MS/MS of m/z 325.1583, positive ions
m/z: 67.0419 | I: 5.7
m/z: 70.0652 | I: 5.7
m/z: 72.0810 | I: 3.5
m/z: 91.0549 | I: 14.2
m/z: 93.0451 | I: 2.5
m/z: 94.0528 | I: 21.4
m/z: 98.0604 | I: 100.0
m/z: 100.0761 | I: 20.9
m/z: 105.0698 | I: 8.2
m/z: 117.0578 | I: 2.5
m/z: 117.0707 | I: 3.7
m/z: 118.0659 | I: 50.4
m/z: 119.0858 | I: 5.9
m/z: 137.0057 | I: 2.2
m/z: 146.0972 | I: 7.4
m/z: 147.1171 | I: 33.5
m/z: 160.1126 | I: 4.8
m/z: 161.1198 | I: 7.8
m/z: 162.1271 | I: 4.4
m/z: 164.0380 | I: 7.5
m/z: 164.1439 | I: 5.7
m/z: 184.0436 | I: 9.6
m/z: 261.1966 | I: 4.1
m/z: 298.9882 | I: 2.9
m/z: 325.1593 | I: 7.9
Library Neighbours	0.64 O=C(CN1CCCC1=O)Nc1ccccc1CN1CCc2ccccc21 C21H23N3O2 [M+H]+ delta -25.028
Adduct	[M+H-NH3]+
Candidate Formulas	C16H27N3O3S (+0.8 ppm), C16H27F4NS (-7.2 ppm), C13H29Cl2N5O (+7.8 ppm), C14H26F3N3OS (+7.9 ppm); 39 CHNOPSFCl formulas within 10 ppm
Formula	C16H27N3O3S
Smiles	CC1CN(S(=O)(=O)NCC(N)c2ccc(C(C)C)cc2)CCO1
Instrument	Bruker timsTOF Pro 2
Collision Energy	20/40/60 eV combined
Ccs	176.3
